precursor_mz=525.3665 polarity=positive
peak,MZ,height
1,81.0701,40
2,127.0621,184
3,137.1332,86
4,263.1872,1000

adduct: [2M+H]+
formula: C14H22N4O
smiles: CC1(C)C2CCC1(C)C(NC(=O)Nc1cn[nH]c1)C2
name: 1-(1H-pyrazol-4-yl)-3-{1,7,7-trimethylbicyclo[2.2.1]heptan-2-yl}urea
instrument: Bruker timsTOF Pro 2
collision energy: 40 eV
ccs: 239.7
